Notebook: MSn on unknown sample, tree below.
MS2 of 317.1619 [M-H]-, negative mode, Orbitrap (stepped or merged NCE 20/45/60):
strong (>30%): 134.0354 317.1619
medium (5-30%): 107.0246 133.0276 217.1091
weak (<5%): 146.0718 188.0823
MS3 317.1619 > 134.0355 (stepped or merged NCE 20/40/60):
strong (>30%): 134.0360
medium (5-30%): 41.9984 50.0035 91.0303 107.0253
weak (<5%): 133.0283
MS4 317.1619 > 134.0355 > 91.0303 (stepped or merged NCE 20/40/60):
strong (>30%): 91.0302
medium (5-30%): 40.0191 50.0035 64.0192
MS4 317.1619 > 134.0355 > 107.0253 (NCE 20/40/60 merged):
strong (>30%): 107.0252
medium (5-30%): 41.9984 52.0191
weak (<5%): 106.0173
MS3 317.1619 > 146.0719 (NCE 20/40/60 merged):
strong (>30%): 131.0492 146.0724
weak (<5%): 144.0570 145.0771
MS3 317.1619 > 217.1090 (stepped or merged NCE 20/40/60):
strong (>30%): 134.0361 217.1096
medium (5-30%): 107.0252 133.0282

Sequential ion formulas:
C16H21N4O3- -(C10H17NO2)-> C6H4N3O- -(CHNO)-> C5H3N2-
C16H21N4O3- -(C10H17NO2)-> C6H4N3O- -(CHN)-> C5H3N2O-
C16H21N4O3- -(C8H13NO3)-> C8H8N3-
C16H21N4O3- -(C5H8O2)-> C11H13N4O-
formula	C16H22N4O3
smiles	CCCOCC(=O)N1CCC(n2c(=O)[nH]c3cccnc32)CC1
